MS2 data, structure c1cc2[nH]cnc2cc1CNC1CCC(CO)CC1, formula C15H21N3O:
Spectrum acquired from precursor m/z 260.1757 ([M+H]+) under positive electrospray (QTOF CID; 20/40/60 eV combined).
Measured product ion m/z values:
131.061	100
104.050	9
77.039	5
CCS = 169.9
